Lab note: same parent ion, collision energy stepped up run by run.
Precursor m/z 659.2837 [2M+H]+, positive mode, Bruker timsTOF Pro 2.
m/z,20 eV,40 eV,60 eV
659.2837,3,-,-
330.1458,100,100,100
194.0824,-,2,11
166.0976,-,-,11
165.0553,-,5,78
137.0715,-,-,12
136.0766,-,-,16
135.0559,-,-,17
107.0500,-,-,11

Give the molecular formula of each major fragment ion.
330.1458 C17H20N3O4+, 194.0824 C10H12NO3+, 166.0976 C8H12N3O+, 165.0553 C9H9O3+, 137.0715 C7H9N2O+, 136.0766 C8H10NO+, 135.0559 C7H7N2O+, 107.0500 C7H7O+
Empirical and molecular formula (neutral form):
C17H19N3O4
SMILES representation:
Cc1ncc(C(=O)N(C)Cc2ccc(OCC(=O)O)cc2)c(C)n1
